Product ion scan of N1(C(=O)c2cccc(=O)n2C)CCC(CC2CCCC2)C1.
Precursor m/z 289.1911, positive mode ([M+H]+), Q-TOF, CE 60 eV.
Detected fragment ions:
big peaks [above 30% of base peak]	80.050 [C5H6N+]; 94.029 [C5H4NO+]; 95.037 [C5H5NO+]; 108.045 [C6H6NO+]; 110.061 [C6H8NO+]
mid-size peaks [5-30%]	78.035 [C5H4N+]; 79.055 [C6H7+]; 81.070 [C6H9+]; 95.086 [C7H11+]; 122.048 [C6H6N2O+]; 135.057 [C7H7N2O+]; 136.040 [C7H6NO2+]; 150.043 [C7H6N2O2+]; 165.067 [C8H9N2O2+]
Collision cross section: 178.5
